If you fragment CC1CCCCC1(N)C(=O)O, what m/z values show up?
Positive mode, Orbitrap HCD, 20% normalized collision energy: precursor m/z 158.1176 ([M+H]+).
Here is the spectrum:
80.0243 [37]
95.0852 [13] = C7H11+
112.1119 [100] = C7H14N+
158.1175 [16] = C8H16NO2+
